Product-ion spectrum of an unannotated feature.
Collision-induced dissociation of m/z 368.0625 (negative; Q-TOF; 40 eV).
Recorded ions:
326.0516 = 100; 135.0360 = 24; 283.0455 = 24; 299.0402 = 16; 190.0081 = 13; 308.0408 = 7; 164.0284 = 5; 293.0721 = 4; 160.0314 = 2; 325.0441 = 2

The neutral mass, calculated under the [M-H]- assumption, is 368.0625 + 1.0073 = 369.0698 Da.
Of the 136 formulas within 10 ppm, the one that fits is C17H12FN5O2S (+0.5 ppm, RDBE 14).
Explaining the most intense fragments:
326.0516 C15H9FN5OS-, loss of ketene (C2H2O)
308.0408 C15H7FN5S-, loss of C2H4O2
283.0455 C14H8FN4S-, loss of C3H3NO2
190.0081 C8H4N3OS-, loss of C9H7FN2O
135.0360 C7H4FN2-, loss of C10H7N3O2S
Substructures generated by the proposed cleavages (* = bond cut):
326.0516 *Nc1nc2ccc(NC(=O)c3cc(F)cc4[nH]cnc34)cc2s1
135.0360 *c1cc(F)cc2[nH]cnc12
The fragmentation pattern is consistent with CC(=O)Nc1nc2ccc(NC(=O)c3cc(F)cc4[nH]cnc34)cc2s1, formula C17H12FN5O2S.
